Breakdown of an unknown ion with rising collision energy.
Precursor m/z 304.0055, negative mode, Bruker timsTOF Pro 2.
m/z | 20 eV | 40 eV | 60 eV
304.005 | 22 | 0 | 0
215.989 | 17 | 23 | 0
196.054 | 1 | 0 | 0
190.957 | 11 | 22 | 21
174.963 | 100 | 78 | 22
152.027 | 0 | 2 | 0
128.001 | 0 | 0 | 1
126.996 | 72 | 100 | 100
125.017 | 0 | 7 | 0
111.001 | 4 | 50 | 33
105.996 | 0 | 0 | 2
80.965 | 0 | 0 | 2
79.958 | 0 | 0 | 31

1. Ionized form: [M-H]-
2. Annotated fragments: 215.989 C8H7ClNO2S-; 174.963 C6H4ClO2S-; 111.001 C6H4Cl-; 79.958 O3S-
3. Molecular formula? C11H12ClNO5S
4. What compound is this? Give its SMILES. O=C(O)C1COCCN1S(=O)(=O)c1cccc(Cl)c1
5. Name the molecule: 4-(3-chlorobenzenesulfonyl)morpholine-3-carboxylic acid
